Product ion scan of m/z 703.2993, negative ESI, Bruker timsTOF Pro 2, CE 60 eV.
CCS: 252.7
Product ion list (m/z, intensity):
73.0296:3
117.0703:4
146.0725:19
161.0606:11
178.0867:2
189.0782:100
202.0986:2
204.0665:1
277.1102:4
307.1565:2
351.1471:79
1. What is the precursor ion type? [2M-H]-
2. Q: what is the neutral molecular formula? C19H20N4O3
3. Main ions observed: 351.1471 C19H19N4O3-; 189.0782 C9H9N4O-; 146.0725 C8H8N3-
4. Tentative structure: Cc1cc2ncc(C(=O)NC(c3ccccc3)C(C)C(=O)O)c(C)n2n1
